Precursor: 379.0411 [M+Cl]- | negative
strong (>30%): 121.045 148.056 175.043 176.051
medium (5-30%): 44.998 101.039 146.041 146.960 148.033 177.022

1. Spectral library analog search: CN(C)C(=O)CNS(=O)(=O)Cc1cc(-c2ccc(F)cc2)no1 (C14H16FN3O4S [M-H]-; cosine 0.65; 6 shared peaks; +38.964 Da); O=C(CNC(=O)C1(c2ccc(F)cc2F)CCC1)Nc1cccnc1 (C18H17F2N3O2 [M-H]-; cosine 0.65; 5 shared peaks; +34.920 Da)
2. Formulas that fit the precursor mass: C10H18ClFN4O4S (-1.3 ppm), C13H23Cl2O4P (+1.7 ppm), C18H14ClFN2O2 (-3.2 ppm), C9H7F3N10O2 (+3.3 ppm), C8H18Cl2N8OS (+4.5 ppm); 59 CHNOPSFCl formulas within 5 ppm
3. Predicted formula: C18H14ClFN2O2
4. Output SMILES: Cc1c(Cl)cccc1NC(=O)Cc1cc(-c2ccc(F)cc2)on1
5. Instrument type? Orbitrap ID-X
6. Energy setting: NCE 60
